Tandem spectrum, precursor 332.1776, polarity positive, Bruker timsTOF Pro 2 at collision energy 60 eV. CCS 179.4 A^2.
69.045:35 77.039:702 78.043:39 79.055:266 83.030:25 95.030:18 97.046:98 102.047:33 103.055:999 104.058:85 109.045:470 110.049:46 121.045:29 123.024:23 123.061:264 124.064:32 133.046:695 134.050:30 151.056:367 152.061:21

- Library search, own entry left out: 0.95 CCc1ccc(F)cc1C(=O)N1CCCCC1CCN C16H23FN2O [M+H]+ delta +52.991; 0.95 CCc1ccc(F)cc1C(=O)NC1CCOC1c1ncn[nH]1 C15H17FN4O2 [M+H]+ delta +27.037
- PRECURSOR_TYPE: [M+H]+
- Formula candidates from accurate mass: C18H22FN3O2 (+2.2 ppm), C8H20F3N9O2 (+3.4 ppm), C10H21N9O4 (-4.0 ppm); 36 CHNOPSFCl formulas within 10 ppm
- Predicted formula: C18H22FN3O2
- List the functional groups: amide, alcohol, benzene ring, pyrazole, aryl fluoride
- Inferred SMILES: CCc1ccc(F)cc1C(=O)NC1CC(Cn2cccn2)CC1O
